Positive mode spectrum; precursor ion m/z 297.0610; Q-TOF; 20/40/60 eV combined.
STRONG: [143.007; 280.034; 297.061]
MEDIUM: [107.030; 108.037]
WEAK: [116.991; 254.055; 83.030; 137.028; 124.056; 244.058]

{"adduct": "[M+H]+", "formula": "C14H11ClF2N2O", "smiles": "NC(=O)c1ccc(NCc2ccc(Cl)c(F)c2)cc1F"}
